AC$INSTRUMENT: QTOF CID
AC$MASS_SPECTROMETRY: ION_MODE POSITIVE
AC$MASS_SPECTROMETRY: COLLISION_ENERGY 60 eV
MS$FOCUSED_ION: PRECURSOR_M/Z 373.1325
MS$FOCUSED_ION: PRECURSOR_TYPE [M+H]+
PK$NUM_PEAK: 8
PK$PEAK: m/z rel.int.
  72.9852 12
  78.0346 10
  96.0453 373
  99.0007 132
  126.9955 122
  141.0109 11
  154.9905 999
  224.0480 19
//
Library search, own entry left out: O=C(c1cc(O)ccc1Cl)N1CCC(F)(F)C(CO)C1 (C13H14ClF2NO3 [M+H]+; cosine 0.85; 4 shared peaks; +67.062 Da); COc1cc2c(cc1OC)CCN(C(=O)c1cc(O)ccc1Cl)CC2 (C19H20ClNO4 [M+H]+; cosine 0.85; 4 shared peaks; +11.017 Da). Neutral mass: 372.1241. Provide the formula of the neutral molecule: C20H21ClN2O3. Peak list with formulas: 154.9905 C7H4ClO2+; 126.9955 C6H4ClO+; 99.0007 C5H4Cl+; 96.0453 C5H6NO+. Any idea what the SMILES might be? C1CC(Oc2ccc(C(=O)N3CCC(Oc4ccncc4)C3)c(Cl)c2)C1. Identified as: 4-{[1-(2-chloro-4-cyclobutoxybenzoyl)pyrrolidin-3-yl]oxy}pyridine.
